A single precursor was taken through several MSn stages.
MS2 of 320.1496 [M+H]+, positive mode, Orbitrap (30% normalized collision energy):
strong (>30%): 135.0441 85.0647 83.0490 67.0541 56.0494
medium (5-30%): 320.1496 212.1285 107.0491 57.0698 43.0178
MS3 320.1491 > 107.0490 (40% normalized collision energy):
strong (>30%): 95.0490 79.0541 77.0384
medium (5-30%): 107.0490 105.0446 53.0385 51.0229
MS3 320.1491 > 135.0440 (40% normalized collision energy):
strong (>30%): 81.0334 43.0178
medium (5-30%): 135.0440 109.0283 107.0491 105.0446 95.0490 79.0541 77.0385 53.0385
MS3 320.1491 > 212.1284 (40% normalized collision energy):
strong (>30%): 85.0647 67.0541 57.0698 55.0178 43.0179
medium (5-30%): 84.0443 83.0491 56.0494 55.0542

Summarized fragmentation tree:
C17H22NO5+ -(C10H15NO4)-> C7H7O+
C17H22NO5+ -(C9H15NO3)-> C8H7O2+
C17H22NO5+ -(C6H4O2)-> C11H18NO3+
- Predicted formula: C17H21NO5
- Proposed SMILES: O=C(C1COc2ccccc2O1)N1CC(OCC2CCOC2)C1
